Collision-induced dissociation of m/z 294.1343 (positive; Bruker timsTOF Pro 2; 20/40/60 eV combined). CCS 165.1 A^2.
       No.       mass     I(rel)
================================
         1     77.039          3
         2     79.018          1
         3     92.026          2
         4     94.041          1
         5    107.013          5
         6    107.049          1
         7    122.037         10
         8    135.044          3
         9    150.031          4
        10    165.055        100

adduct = [M+H]+
fragments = 165.055 C9H9O3+; 150.031 C8H6O3+; 122.037 C7H6O2+
diagnostic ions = 135.044 = methylenedioxybenzyl or methoxybenzoyl; 77.039 = phenyl
formula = C15H19NO5
groups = carboxylic acid, amide, methoxy, benzene ring
smiles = COc1ccc(C(=O)NC2(C(=O)O)CCCC2)c(OC)c1
